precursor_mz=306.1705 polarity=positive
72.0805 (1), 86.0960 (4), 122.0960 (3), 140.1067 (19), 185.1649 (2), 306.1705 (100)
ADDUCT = [M+H]+
FORMULA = C17H23NO4
NP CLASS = Alkaloids > Ornithine alkaloids > Tropane alkaloids
NAME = anisodamine
SMILES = CN1C2CC(OC(=O)C(CO)c3ccccc3)CC1C(O)C2
REPORTED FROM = Hyoscyamus albus, Anisodus tanguticus and others
INSTRUMENT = Orbitrap ID-X
COLLISION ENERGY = NCE 20
